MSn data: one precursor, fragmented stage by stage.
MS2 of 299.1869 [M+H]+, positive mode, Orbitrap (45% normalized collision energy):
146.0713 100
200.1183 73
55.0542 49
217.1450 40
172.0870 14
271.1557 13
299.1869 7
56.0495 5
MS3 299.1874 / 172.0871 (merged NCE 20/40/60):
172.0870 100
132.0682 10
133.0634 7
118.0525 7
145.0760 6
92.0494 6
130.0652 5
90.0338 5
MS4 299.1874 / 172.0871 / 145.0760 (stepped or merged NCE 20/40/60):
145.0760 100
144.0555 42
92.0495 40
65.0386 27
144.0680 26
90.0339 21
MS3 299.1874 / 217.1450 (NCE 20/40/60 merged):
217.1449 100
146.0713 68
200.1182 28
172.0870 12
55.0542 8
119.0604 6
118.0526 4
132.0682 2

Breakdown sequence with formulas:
C17H23N4O+, minus C7H13NO gives C10H10N3+, minus CHN gives C9H9N2+
C17H23N4O+, minus C5H6O gives C12H17N4+
- What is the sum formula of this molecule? C17H22N4O
- Top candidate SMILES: O=C(NC1CCN(c2nc3ccccc3[nH]2)CC1)C1CCC1
